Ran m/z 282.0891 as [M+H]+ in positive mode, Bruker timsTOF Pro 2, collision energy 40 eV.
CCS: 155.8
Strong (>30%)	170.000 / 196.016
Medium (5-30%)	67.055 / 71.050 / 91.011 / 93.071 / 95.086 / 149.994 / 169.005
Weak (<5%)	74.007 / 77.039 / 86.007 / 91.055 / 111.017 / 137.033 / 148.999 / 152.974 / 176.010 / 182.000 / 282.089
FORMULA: C10H14F3N3OS
NAME: N-[1-(oxolan-2-yl)propan-2-yl]-5-(trifluoromethyl)-1,3,4-thiadiazol-2-amine
SMILES: c1(NC(C)CC2CCCO2)nnc(C(F)(F)F)s1
